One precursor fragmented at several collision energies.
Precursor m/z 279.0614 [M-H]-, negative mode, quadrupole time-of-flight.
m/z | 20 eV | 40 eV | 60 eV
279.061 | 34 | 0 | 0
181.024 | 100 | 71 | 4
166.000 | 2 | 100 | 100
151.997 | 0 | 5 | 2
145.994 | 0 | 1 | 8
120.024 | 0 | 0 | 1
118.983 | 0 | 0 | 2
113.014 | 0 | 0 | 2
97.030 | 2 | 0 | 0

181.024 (C8H6FN2S-) is most intense at low collision energy but is overtaken by 166.000 (C7H3FN2S-) at high collision energy.
1. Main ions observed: 181.024 C8H6FN2S-, 166.000 C7H3FN2S-
2. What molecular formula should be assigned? C13H13FN2O2S
3. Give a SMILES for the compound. c12cccc(F)c1sc(N(C)C1CC(C(=O)O)C1)n2
